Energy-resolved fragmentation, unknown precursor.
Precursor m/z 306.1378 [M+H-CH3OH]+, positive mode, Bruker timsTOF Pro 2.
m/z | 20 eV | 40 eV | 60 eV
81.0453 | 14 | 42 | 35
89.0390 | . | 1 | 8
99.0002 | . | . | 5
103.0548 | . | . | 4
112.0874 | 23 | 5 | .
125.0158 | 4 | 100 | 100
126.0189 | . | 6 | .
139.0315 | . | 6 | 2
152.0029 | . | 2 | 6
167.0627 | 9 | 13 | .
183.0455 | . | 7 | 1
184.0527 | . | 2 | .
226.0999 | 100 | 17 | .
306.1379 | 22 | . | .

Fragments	167.0627 C8H11N2S+, 125.0158 C5H5N2S+, 112.0874 C5H10N3+, 81.0453 C4H5N2+
Formula	C15H23N5O2S
Smiles	Cc1cc(C(=O)N2CCN(C(=O)N3CCN(C)CC3)CC2)ns1
Name	1-methyl-4-[4-(5-methyl-1,2-thiazole-3-carbonyl)piperazine-1-carbonyl]piperazine
